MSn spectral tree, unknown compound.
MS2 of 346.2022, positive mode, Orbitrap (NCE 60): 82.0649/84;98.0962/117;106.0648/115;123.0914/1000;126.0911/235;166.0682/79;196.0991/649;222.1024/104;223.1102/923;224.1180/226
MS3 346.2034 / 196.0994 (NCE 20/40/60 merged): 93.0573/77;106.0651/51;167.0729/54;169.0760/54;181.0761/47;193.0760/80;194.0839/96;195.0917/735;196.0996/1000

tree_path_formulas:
C21H24N5+, minus C8H12N3 gives C13H12N2+
Question: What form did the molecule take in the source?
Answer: [M+H]+
Question: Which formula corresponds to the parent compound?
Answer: C21H23N5
Question: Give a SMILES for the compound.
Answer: Cc1cccn2cc(-c3ccc(NC(C)c4cc(C)n(C)n4)cc3)nc12
